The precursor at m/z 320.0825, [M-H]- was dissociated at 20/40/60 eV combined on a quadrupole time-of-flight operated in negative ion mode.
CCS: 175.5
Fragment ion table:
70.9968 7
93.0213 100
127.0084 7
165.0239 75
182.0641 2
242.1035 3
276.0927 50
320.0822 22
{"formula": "C13H15N5O3S", "smiles": "Cc1nc(-c2nnc[nH]2)sc1C(=O)N1CCCCC1C(=O)O"}
